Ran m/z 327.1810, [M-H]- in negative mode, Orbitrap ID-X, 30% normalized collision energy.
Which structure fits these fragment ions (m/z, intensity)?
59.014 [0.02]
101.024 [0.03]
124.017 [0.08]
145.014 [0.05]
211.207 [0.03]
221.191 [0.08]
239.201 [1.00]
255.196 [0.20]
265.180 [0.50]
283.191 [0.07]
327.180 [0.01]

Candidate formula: C17H28O6. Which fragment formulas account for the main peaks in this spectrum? 265.180 C16H25O3-; 255.196 C15H27O3-; 239.201 C15H27O2-; 221.191 C15H25O-; 124.017 C6H4O3-. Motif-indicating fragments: 59.014 = acetate or sugar cross-ring ion. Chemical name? Spiculisporic acid. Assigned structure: C(CCCC)CCCCCC(C(=O)O)C1(C(=O)O)CCC(=O)O1.
